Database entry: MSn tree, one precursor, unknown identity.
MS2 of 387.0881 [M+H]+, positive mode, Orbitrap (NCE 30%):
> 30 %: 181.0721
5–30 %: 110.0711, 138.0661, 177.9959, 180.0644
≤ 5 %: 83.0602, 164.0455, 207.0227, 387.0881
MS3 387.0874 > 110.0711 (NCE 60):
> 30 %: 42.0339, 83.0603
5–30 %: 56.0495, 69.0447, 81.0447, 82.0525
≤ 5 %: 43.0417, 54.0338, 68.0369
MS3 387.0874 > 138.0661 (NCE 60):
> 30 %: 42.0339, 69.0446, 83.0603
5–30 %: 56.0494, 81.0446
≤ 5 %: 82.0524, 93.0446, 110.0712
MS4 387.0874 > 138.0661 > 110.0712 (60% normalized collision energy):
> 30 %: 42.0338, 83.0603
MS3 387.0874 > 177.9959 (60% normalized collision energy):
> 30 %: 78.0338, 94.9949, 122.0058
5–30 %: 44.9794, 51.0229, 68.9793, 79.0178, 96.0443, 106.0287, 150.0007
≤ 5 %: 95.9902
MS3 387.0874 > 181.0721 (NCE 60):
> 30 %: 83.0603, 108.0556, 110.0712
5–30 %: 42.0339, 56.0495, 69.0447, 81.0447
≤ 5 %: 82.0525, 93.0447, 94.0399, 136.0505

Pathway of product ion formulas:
C16H15N6O4S+ -(C11H7N3O4S)-> C5H8N3+
C16H15N6O4S+ -(C10H7N3O3S)-> C6H8N3O+ -(CO)-> C5H8N3+
C16H15N6O4S+ -(C8H11N5O2)-> C8H4NO2S+
C16H15N6O4S+ -(C9H6N2O2S)-> C7H9N4O2+
Question: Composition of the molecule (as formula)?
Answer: C16H14N6O4S
Question: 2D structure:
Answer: Cn1ccnc1C1(CNC(=O)c2cc3cc[nH]c(=O)c3s2)NC(=O)NC1=O
